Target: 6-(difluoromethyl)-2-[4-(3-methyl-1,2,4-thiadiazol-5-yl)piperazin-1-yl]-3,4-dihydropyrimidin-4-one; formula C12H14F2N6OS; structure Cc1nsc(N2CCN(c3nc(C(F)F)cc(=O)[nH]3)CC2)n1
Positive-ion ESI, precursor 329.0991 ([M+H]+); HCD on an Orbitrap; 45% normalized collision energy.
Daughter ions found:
44.049, 3 [C2H6N+]
74.006, 5
101.017, 15 [C3H5N2S+]
116.028, 2 [C3H6N3S+]
120.025, 3
127.032, 2 [C5H7N2S+]
140.062, 2 [C6H7FN3+]
142.043, 37 [C5H8N3S+]
145.021, 5 [C5H3F2N2O+]
168.058, 3
188.063, 100 [C7H8F2N3O+]
214.079, 32 [C9H10F2N3O+]
215.074, 2 [C8H9F2N4O+]
229.090, 3 [C9H11F2N4O+]
232.035, 9
245.030, 3
256.101, 2
329.099, 12 [C12H15F2N6OS+]
